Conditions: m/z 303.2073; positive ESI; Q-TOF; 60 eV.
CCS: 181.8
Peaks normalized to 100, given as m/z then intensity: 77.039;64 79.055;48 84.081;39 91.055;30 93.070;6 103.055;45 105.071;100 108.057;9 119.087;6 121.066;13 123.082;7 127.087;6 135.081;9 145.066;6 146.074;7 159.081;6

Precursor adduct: [M+H]+. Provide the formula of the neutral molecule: C18H26N2O2. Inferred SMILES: Cc1ccc(C)c(OC2CCN(C(=O)NCC3CC3)CC2)c1. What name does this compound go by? N-(cyclopropylmethyl)-4-(2,5-dimethylphenoxy)piperidine-1-carboxamide.
